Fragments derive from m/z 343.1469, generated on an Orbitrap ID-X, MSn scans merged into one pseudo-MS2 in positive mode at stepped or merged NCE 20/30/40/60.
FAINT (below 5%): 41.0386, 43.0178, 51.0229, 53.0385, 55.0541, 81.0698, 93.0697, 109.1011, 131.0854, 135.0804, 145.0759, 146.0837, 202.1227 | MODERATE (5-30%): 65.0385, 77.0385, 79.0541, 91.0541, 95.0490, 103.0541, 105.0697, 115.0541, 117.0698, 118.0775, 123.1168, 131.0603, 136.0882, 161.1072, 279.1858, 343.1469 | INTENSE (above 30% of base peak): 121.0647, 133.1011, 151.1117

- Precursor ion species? [M+H]+
- Formula: C19H22N2O2S
- Top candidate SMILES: Cc1cc2ncn(S(=O)(=O)c3c(C)c(C)cc(C)c3C)c2cc1C
- Structure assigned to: 5,6-dimethyl-1-[(2,3,5,6-tetramethylphenyl)sulfonyl]-1H-benzimidazole
